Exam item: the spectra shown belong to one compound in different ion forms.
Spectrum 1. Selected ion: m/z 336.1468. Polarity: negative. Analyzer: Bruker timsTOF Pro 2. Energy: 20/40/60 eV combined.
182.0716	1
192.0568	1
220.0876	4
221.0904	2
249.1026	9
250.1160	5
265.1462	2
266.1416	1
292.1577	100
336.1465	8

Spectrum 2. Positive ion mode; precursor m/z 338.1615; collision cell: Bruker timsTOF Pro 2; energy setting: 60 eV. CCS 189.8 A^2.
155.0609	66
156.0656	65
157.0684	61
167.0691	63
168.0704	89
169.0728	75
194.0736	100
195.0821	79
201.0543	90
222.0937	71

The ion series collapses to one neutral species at 337.1541 from 336.1468 as [M-H]-, 337.1542 from 338.1615 as [M+H]+.
Neutral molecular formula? C18H19N5O2. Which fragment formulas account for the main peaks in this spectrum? from the [M+H]+ precursor, 194.0736 C12H8N3+, 168.0704 C11H8N2+. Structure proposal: CC(C)n1ncc2c(C(=O)O)cc(C=Cc3cc4n(n3)CCC4)nc21.
